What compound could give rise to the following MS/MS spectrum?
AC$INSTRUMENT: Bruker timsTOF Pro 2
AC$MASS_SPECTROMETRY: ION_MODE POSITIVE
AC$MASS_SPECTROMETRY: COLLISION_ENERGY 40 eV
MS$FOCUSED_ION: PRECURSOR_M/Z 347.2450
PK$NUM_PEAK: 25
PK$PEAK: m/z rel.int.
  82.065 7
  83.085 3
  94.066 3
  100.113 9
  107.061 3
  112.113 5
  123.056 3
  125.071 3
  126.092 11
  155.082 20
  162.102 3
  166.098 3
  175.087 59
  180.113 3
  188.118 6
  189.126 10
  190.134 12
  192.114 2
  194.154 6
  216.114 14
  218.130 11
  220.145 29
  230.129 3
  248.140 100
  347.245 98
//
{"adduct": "[M+H]+", "formula": "C19H30N4O2", "smiles": "N1(C(=O)C2CCCN(c3cc(C)nc(COC)n3)C2)CCC(C)CC1"}
